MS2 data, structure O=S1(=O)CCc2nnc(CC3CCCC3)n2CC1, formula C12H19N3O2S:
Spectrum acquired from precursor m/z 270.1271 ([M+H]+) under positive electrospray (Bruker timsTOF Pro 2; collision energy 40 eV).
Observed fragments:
m/z	Int.
270.128	88
206.166	65
204.150	57
178.134	100
176.119	26
165.126	14
137.095	46
136.087	65
Ion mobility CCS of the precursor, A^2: 164.6
